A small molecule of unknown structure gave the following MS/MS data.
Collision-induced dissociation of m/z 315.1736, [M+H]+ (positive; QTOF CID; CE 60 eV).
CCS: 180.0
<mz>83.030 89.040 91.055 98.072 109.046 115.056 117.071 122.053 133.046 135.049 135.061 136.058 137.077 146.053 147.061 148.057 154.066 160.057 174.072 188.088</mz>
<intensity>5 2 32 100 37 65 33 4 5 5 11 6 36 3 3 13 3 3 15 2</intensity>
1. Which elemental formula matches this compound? C16H19FN6
2. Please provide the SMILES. Cc1nc(C)n(Cc2cn(C(C)c3ccc(F)cc3C)nn2)n1
3. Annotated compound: 1-({1-[(1S)-1-(4-fluoro-2-methylphenyl)ethyl]-1H-1,2,3-triazol-4-yl}methyl)-3,5-dimethyl-1H-1,2,4-triazole
